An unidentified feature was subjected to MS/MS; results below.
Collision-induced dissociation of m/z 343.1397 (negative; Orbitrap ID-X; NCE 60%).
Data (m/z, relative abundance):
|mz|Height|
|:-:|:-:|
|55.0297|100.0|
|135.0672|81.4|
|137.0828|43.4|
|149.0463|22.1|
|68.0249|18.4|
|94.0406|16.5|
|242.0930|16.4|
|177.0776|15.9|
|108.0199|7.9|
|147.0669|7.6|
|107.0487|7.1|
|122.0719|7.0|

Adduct [M-H]- -> M = 343.1397 + 1.0073 = 344.1470 Da
Of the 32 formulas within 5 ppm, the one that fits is C17H20N4O4 (-4.3 ppm, RDBE 10).
What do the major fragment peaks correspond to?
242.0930 C13H12N3O2-, loss of C4H7NO2
177.0776 C8H9N4O-, loss of C9H10O3
149.0463 C6H5N4O-, loss of C11H14O3
137.0828 C6H9N4-, loss of C11H10O4
135.0672 C6H7N4-, loss of C11H12O4
94.0406 C4H4N3-, loss of C13H15NO4
68.0249 C2H2N3-, loss of C15H17NO4
Parts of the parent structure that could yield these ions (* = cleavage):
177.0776 *C(=O)N1CCCC1c1nncn1C
137.0828 *N1CCCC1c1nncn1*
135.0672 *N1CCCC1c1nncn1*
94.0406 *C(*)c1nncn1C
Formula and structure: C17H20N4O4; COc1cc(C)c(C(=O)N2CCCC2c2nncn2C)cc1C(=O)O
